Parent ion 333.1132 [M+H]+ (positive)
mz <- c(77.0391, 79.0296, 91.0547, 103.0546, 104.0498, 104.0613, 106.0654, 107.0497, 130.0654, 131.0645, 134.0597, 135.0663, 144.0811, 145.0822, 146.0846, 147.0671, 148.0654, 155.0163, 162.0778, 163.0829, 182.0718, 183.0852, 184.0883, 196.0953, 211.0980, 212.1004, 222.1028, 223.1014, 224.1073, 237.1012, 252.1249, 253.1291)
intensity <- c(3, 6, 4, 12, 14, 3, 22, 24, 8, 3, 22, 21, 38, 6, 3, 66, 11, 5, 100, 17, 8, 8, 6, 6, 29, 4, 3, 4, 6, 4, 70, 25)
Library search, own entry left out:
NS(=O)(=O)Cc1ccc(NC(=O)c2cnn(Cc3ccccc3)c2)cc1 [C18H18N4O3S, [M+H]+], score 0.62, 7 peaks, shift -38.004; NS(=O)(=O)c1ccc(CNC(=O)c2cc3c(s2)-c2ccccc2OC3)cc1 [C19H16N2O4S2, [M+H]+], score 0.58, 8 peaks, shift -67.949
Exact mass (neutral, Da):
332.1055
What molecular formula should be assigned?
C14H16N6O2S
Structure, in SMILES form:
O=S(N)(=O)c1ccc(CCNc2ccc3nc(C)nn3n2)cc1
Instrument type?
Bruker timsTOF Pro 2
CE:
40 eV
CCS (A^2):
163.9
